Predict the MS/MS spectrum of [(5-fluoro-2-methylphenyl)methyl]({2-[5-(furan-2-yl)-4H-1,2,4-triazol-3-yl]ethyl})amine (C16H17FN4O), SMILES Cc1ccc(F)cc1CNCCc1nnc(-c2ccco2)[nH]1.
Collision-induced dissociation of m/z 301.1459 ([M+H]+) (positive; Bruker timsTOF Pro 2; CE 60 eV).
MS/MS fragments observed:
m/z         Height (%)  Annotation
77.039      70
95.030      7           C6H4F+
97.046      17          C6H6F+
101.040     7
102.046     7
103.055     63
121.046     8           C8H6F+
123.061     100         C8H8F+
